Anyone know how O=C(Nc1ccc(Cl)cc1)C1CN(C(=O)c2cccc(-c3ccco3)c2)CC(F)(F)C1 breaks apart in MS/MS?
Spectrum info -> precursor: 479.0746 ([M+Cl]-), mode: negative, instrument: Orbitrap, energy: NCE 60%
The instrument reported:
126.0110 94 C6H5ClN-
223.0763 95 C15H11O2-
250.0858 100
